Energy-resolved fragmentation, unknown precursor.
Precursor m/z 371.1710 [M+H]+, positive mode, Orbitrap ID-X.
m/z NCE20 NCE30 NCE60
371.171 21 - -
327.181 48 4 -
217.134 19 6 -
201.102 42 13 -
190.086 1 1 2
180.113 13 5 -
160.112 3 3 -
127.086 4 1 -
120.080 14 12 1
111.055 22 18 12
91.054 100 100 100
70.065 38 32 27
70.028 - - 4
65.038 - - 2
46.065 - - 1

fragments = 327.181 C18H23N4O2+, 217.134 C13H17N2O+, 201.102 C12H13N2O+, 180.113 C9H14N3O+, 120.080 C8H10N+, 111.055 C5H7N2O+, 91.054 C7H7+, 70.065 C4H8N+
formula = C19H22N4O4
smiles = C(=O)(CNC(=O)OCc1ccccc1)N1CCC(Oc2ccnc(C)n2)C1
